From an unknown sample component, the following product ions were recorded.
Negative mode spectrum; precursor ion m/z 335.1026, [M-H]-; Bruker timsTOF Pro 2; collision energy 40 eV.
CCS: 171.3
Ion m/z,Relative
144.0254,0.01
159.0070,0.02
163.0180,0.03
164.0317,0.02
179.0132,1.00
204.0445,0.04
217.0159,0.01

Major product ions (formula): 204.0445 C9H6F4N-, 179.0132 C7H3F4O-
Loss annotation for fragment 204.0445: C5H9NO3
Give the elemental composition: C14H16F4N2O3
Sum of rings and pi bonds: 6
Structure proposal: CC(NC(=O)COc1ccc(F)c(C(F)(F)F)c1)C(=O)N(C)C
Identify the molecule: 2-{2-[4-fluoro-3-(trifluoromethyl)phenoxy]acetamido}-N,N-dimethylpropanamide
